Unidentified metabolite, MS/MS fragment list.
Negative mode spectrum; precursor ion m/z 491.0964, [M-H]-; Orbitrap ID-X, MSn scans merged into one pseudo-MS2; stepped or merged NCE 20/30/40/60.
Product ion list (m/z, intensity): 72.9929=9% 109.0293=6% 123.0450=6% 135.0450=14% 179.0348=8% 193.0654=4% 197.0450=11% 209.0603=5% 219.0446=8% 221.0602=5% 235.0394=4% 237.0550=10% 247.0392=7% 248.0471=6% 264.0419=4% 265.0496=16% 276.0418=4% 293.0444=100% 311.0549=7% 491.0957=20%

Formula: C26H20O10
Smiles: O=C(C=Cc1ccc(O)c2oc(-c3ccc(O)c(O)c3)cc12)OC(Cc1ccc(O)c(O)c1)C(=O)O
Name: Salvianolic acid C
Reported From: Salvia miltiorrhiza, Salvia prionitis, among others
